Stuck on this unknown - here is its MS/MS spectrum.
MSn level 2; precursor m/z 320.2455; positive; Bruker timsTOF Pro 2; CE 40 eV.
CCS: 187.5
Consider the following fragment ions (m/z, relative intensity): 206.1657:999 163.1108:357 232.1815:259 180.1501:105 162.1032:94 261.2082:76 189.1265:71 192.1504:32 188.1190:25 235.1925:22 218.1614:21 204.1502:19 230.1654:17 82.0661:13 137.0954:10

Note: [M+H]+ assumed; M = 320.2455 - 1.0073 = 319.2382 Da.
Against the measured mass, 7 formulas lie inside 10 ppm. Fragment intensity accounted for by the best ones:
C14H30FN5O2 -0.4 ppm, 26%
C15H34N3O2P -2.0 ppm, 7%
C17H29N5O +3.2 ppm, 99%
C16H33NO5 +7.4 ppm, 5%
Looks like C17H29N5O is the answer: fragments fit, +3.2 ppm, RDBE 6.
Fragment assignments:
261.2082 C15H25N4+, loss of C2H5NO
232.1815 C14H22N3+, loss of C3H8N2O
206.1657 C12H20N3+, loss of C5H10N2O
180.1501 C10H18N3+, loss of C7H12N2O
162.1032 C9H12N3+, loss of C8H18N2O
Confirmed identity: 2-{4-[4,6-dimethyl-5-(2-methylpropyl)pyrimidin-2-yl]piperazin-1-yl}-N-methylacetamide, C17H29N5O, CNC(=O)CN1CCN(c2nc(C)c(CC(C)C)c(C)n2)CC1
